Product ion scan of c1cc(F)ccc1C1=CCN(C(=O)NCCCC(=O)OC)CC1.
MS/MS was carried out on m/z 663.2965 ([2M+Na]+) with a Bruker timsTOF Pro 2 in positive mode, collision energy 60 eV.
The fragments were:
strong (>30%): 343.143
medium (5-30%): 166.048
CCS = 256.2
